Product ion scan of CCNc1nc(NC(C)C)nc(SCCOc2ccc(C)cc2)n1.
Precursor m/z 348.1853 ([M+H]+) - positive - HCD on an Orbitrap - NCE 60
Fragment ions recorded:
strong (>30%): 68.0241 96.0554 103.0322 128.0275 156.0588 198.0808 [C7H12N5S+]
medium (5-30%): 71.0601 102.0118 130.0432 138.0772 [C5H8N5+] 155.0384 [C5H7N4S+] 172.0651 [C5H10N5S+]
